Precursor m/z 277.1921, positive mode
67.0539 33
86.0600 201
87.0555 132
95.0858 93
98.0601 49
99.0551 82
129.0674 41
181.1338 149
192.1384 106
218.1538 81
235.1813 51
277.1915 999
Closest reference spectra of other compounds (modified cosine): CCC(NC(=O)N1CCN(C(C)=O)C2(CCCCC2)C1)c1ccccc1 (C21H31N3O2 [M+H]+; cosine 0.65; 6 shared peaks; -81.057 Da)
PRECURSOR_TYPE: [M+H-CH3OH]+
Formulas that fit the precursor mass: C14H29FN2O4 (-0.3 ppm), C15H33O4P (-2.0 ppm), C17H28N2O3 (+3.4 ppm), C12H29ClN6O (+6.2 ppm); 15 CHNOPSFCl formulas within 10 ppm
Elemental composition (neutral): C17H28N2O3
Formula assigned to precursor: C16H25N2O2+
Structure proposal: COC(C(=O)N1CCN(C(C)=O)C2(CCCCC2)C1)C1CC1
Instrument: Bruker timsTOF Pro 2
Collision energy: 20/40/60 eV combined
Collision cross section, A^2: 164.3
